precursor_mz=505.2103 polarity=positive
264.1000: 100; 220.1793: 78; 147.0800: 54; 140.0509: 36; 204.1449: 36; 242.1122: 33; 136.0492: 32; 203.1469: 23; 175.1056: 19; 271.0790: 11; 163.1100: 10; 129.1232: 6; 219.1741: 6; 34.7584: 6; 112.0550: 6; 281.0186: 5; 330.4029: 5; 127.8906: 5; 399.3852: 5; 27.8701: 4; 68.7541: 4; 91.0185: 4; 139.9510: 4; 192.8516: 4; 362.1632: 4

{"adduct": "[2M+Na]+", "formula": "C15H15NO2", "precursor_ion": "C30H30N2NaO4+", "fragments": "264.1000 C15H15NNaO2+, 140.0509 C10H6N+", "rdbe": "9", "smiles": "O=C(c1ccco1)N1CCCCc2ccccc21", "instrument": "Bruker timsTOF Pro 2", "collision_energy": "60 eV", "ccs": "229.9"}
